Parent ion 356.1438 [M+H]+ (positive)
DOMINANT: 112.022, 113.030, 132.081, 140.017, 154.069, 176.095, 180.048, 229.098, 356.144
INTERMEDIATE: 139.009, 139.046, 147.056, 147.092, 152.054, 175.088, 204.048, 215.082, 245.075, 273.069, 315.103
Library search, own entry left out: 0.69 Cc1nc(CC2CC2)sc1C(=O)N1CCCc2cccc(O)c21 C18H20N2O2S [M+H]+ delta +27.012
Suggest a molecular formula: C19H21N3O2S
Key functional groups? amide; lactam; benzene ring; thiazole
Please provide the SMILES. C1CC1Cc1nc(C)c(C(=O)Nc2ccc3c(c2)CCCC(=O)N3)s1
MS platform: Bruker timsTOF Pro 2
CE: 40 eV
Collision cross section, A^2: 192.7
